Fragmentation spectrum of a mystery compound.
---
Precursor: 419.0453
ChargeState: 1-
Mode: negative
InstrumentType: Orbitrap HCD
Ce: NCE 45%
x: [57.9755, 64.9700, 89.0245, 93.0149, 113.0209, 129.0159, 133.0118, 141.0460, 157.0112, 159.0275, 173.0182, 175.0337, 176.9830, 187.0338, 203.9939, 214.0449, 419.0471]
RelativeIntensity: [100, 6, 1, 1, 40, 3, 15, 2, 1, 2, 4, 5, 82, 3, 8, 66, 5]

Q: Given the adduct [M-H]-, what is the neutral mass? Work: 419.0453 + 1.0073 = 420.0526 Da.
Accurate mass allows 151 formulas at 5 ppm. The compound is C18H14F2N4O2S2 (-0.1 ppm, 13 rings plus double bonds).
Reading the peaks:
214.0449 C11H8N3S-, loss of C7H5F2NO2S
203.9939 C7H4F2NO2S-, loss of C11H9N3S
176.9830 C6H3F2O2S-, loss of C12H10N4S
113.0209 C6H3F2-, loss of C12H10N4O2S2
64.9700 HO2S-, loss of C18H12F2N4S
Matched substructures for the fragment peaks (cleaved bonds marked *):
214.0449 *c1c(-c2ccccc2)nc2sc(C)nn12
203.9939 *CNS(=O)(=O)c1cc(F)cc(F)c1
176.9830 *S(=O)(=O)c1cc(F)cc(F)c1
113.0209 *c1cc(F)cc(F)c1
Thus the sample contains 3,5-DIFLUORO-N-({2-METHYL-6-PHENYLIMIDAZO[2,1-B][1,3,4]THIADIAZOL-5-YL}METHYL)BENZENE-1-SULFONAMIDE (C18H14F2N4O2S2), drawn as Cc1nn2c(CNS(=O)(=O)c3cc(F)cc(F)c3)c(-c3ccccc3)nc2s1.
